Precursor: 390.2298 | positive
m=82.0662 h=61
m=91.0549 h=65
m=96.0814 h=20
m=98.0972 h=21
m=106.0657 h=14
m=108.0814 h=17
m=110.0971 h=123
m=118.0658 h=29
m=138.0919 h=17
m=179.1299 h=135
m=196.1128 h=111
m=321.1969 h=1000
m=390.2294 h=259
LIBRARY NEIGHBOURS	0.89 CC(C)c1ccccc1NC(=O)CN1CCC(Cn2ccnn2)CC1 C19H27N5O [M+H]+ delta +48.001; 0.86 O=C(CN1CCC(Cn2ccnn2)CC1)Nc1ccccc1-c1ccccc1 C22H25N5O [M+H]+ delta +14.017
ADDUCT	[M+H]+
FORMULA	C23H27N5O
PRECURSOR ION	C23H28N5O+
SMILES	O=C(CN1CCC(Cn2ccnn2)CC1)Nc1ccccc1Cc1ccccc1
INSTRUMENT	Bruker timsTOF Pro 2
COLLISION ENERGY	stepped 20/40/60 eV
CCS	193.8
